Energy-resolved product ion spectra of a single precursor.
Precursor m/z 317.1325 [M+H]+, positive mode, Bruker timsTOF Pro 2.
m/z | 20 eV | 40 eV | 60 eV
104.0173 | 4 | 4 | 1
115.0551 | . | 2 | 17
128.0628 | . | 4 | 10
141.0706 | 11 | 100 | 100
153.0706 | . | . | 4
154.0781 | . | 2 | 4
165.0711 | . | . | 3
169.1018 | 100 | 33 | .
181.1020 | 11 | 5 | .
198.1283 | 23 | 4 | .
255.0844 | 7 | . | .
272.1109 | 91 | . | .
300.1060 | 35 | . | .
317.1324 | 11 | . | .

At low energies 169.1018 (C13H13+) dominates the spectrum; 141.0706 (C11H9+) does so at high energies.
fragments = 300.1060 C17H18NO2S+; 272.1109 C16H18NOS+; 198.1283 C14H16N+; 169.1018 C13H13+; 141.0706 C11H9+; 128.0628 C10H8+
formula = C17H20N2O2S
smiles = CC(Cc1ccc2ccccc2c1)NC(=O)CSCC(N)=O
